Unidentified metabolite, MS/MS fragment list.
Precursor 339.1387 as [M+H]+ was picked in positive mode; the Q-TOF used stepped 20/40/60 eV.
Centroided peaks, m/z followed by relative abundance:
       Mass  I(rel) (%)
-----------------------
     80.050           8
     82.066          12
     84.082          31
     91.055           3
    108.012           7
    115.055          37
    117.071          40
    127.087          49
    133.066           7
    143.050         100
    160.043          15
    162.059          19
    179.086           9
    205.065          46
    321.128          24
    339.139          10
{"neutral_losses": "H2O (water) to 321.128", "formula": "C16H22N2O4S", "smiles": "CS(=O)(=O)N1CCC(CNC(=O)C2(O)Cc3ccccc3C2)C1"}
